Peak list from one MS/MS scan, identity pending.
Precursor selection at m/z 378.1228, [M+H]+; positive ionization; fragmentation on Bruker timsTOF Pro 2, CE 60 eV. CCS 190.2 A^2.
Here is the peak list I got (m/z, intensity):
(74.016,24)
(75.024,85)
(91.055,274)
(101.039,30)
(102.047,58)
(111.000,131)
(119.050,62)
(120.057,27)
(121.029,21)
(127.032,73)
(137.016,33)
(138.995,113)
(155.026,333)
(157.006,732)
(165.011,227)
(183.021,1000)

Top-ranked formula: C18H20ClN3O4
Which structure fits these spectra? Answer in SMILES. O=C(NCc1cc(Cl)c2c(c1)OCCO2)c1ncoc1C1CCNCC1
